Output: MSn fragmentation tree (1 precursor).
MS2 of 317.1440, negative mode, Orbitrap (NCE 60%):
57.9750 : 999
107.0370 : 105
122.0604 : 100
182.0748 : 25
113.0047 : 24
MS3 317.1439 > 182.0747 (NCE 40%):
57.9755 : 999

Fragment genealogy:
C16H21N4OS- -(C8H9NO)-> C8H12N3S-
adduct	[M-H]-
formula	C16H22N4OS
smiles	n1[nH]c(=S)n(C2CCCCC2)c1CNc1cccc(OC)c1
